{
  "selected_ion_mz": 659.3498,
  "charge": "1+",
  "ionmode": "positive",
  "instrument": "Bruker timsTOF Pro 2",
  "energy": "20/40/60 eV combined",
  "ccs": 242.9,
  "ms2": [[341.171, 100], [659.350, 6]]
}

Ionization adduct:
[2M+Na]+
What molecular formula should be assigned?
C15H22N6O2
